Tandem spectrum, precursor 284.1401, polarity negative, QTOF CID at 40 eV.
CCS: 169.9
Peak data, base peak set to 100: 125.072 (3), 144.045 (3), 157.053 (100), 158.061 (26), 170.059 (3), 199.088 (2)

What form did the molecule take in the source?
[M-H]-
Predicted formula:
C16H19N3O2
Structure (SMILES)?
CNC(=O)C1CCCN1Cc1cc2ccccc2[nH]c1=O
